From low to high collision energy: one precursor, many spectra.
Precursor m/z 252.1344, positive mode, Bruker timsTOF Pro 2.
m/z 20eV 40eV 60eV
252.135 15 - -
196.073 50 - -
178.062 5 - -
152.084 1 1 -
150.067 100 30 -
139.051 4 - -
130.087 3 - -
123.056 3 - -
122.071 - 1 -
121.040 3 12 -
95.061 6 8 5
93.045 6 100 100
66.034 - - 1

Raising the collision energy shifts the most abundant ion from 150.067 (C7H8N3O+) to 93.045 (C5H5N2+).
1. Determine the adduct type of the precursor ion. [M+H]+
2. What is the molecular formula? C12H17N3O3
3. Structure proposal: CCC(C)N(CC(=O)O)C(=O)c1ccnc(C)n1
